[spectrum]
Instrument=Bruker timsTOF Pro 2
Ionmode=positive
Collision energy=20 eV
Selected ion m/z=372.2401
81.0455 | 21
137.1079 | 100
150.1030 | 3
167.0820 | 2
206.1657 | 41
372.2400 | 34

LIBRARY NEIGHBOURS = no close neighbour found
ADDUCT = [M+H]+
NEUTRAL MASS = 371.2321
FORMULA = C20H29N5O2
FRAGMENTS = 206.1657 C12H20N3+; 137.1079 C8H13N2+; 81.0455 C4H5N2+
SMILES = c1cnc(CNC(C)=O)cc1OC1CCN(Cc2cnn(C(C)(C)C)c2)C1
NAME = N-{[4-({1-[(1-tert-butyl-1H-pyrazol-4-yl)methyl]pyrrolidin-3-yl}oxy)pyridin-2-yl]methyl}acetamide
